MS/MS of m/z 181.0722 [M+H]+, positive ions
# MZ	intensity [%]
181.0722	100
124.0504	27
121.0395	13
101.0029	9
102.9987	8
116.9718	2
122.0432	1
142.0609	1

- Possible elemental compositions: C7H8N4O2 (+1.1 ppm), C7H16OS2 (+3.7 ppm)
- Molecular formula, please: C7H8N4O2
- Precursor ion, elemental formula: C7H9N4O2+
- What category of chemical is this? Organoheterocyclic compounds > Imidazopyrimidines > Purines and purine derivatives
- What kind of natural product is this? Alkaloids > Pseudoalkaloids > Purine alkaloids
- Assigned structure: Cn1c(=O)c2[nH]cnc2n(C)c1=O
- What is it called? theophylline
- Source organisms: Paullinia cupana, Ilex paraguariensis, Theobroma cacao, Camellia sinensis, among others
- Instrument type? Orbitrap ID-X
- CE: NCE 20%
